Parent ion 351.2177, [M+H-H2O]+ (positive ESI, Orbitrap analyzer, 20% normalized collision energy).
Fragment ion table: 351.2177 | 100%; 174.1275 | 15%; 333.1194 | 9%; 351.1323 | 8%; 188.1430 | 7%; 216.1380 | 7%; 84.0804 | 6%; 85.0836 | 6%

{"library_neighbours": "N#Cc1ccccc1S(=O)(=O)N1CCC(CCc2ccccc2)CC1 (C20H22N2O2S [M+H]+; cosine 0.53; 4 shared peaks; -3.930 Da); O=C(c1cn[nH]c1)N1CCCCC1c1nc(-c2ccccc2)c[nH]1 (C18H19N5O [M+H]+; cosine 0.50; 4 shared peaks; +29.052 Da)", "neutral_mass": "368.2212", "candidate_formulas": "C21H28N4O2 (-0.6 ppm), C20H32O6 (+3.0 ppm), C16H31F3N4S (-3.2 ppm), C14H33FN6S2 (+4.8 ppm); 19 CHNOPSFCl formulas within 5 ppm", "formula": "C21H28N4O2", "fragments": "216.1380 C14H18NO+; 188.1430 C13H18N+; 174.1275 C12H16N+; 84.0804 C5H10N+", "smiles": "O=C(Cn1cc(CC2(O)CCC2)nn1)N1CCC(Cc2ccccc2)CC1"}
